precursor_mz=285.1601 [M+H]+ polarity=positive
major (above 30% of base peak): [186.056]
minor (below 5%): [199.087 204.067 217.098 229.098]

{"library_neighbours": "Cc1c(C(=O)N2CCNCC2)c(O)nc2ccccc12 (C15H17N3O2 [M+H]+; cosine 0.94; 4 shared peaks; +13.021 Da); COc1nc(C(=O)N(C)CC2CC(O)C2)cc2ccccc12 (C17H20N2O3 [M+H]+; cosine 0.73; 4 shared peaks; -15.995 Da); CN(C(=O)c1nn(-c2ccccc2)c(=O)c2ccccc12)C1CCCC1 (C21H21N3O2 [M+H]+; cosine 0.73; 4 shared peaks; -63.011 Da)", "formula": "C17H20N2O2", "fragments": "217.098 C12H13N2O2+; 186.056 C11H8NO2+", "smiles": "Cc1c(C(=O)N(C)C2CC2(C)C)c(O)nc2ccccc12", "instrument": "Bruker timsTOF Pro 2", "collision_energy": "20 eV", "ccs": "163.1"}
